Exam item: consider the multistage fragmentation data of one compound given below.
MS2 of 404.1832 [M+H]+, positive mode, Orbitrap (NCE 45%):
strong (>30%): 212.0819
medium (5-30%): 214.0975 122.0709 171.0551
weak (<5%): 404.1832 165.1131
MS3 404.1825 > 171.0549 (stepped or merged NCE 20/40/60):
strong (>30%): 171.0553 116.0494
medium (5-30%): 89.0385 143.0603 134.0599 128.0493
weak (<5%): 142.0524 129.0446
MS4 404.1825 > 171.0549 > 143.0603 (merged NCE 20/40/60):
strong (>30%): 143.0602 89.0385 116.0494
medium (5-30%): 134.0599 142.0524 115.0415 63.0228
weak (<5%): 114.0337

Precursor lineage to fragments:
C21H22N7O2+ -(C11H15N5O)-> C10H7N2O+ -(CO)-> C9H7N2+
Molecular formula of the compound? C21H21N7O2. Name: 2-[6-(5-METHYL-1,3,4-OXADIAZOL-2-YL)-1H-INDOL-1-YL]-1-[4-(PYRIMIDIN-2-YL)PIPERAZIN-1-YL]ETHAN-1-ONE. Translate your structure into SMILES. Cc1nnc(-c2ccc3ccn(CC(=O)N4CCN(c5ncccn5)CC4)c3c2)o1.
